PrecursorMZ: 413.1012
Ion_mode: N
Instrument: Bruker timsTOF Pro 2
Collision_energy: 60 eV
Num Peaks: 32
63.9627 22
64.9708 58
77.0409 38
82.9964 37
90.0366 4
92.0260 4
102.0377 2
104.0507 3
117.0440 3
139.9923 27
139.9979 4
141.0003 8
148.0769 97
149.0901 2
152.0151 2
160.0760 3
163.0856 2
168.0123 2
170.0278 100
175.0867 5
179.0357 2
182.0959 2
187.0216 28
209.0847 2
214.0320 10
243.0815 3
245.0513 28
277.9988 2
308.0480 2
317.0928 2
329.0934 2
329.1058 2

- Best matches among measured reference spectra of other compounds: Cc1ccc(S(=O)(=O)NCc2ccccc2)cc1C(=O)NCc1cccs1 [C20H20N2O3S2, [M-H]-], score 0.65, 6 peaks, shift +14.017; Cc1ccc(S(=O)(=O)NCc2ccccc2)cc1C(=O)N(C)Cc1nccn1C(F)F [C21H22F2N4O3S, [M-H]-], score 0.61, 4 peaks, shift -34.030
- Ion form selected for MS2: [M-H]-
- Which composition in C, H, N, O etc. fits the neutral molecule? C21H22N2O3S2
- Give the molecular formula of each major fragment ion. 245.0513 C13H11NO2S-, 170.0278 C7H8NO2S-, 148.0769 C9H10NO-, 139.9923 C6H4O2S-, 82.9964 C4H3S-, 77.0409 C6H5-, 64.9708 HO2S-, 63.9627 O2S-
- Structure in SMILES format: CCN(Cc1cccs1)C(=O)c1cccc(S(=O)(=O)NCc2ccccc2)c1
- Annotated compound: 3-(benzylsulfamoyl)-N-ethyl-N-[(thiophen-2-yl)methyl]benzamide
